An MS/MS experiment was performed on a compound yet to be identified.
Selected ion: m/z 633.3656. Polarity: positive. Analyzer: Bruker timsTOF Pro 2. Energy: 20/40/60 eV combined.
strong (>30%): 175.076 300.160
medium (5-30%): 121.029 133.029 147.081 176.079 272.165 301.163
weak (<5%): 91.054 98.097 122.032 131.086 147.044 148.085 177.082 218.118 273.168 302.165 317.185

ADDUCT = [2M+H]+
FORMULA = C18H24N2O3
SMILES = CN(C(=O)c1ccccc1OCC1CC1)C1(C(N)=O)CCCC1
